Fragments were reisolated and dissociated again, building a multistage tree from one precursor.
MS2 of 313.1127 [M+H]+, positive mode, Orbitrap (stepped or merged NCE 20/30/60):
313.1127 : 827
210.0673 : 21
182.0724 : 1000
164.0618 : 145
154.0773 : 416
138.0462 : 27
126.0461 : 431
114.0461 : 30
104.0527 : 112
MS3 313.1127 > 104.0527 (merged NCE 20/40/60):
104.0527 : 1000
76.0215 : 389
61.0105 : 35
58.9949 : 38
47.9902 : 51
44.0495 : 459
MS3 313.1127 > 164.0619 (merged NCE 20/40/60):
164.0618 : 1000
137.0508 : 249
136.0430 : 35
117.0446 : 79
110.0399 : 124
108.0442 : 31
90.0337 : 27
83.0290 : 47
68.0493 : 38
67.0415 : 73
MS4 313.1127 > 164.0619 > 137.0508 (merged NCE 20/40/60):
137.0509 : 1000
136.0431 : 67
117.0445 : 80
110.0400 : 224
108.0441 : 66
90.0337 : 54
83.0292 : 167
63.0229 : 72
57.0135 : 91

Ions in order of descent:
C13H18FN4O2S+ -(C9H8FN3O2)-> C4H10NS+
C13H18FN4O2S+ -(C5H11NO2S)-> C8H7FN3+ -(CHN)-> C7H6FN2+
1. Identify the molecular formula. C13H17FN4O2S
2. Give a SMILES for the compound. O=C(C1CN(c2ncc(F)cn2)CCO1)N1CCSCC1
